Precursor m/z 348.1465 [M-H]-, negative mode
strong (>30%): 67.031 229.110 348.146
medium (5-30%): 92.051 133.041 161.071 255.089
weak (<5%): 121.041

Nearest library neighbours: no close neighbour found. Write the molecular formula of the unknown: C19H19N5O2. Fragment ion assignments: 255.089 C13H11N4O2-; 229.110 C12H13N4O-; 67.031 C3H3N2-. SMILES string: O=C(CCn1cccn1)Nc1ccc(NC(=O)Nc2ccccc2)cc1. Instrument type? Bruker timsTOF Pro 2. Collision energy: stepped 20/40/60 eV. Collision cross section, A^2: 194.1.
